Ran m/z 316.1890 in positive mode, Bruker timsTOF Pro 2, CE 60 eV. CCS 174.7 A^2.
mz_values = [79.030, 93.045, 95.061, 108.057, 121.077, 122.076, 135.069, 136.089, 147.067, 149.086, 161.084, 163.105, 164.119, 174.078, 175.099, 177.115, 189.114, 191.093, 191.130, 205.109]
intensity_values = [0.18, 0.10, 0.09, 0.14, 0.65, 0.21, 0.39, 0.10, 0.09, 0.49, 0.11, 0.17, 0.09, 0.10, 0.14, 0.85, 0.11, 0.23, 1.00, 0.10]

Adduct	[M+H]+
Formula	C15H21N7O
Smiles	Cc1n[nH]c(C2CN(c3cc(N4CCCC4)ncn3)CCO2)n1
